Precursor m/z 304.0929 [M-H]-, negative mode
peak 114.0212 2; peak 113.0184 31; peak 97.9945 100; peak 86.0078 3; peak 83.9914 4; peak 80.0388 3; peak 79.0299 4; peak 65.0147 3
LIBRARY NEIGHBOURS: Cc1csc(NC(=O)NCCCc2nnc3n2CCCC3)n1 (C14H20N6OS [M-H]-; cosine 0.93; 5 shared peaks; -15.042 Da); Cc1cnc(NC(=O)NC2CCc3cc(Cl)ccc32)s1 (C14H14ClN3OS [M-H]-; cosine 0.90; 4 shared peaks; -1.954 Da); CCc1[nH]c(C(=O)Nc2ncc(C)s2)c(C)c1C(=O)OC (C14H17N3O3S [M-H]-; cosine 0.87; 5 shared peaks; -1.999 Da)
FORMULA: C15H16FN3OS
FRAGMENTS: 113.0184 C4H5N2S-; 97.9945 C3H2N2S-; 79.0299 C4H3N2-
SMILES: Cc1cnc(NC(=O)NC2CCCc3cc(F)ccc32)s1
NAME: 1-(6-fluoro-1,2,3,4-tetrahydronaphthalen-1-yl)-3-(5-methyl-1,3-thiazol-2-yl)urea
INSTRUMENT: Bruker timsTOF Pro 2
COLLISION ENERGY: 60 eV
CCS: 176.2
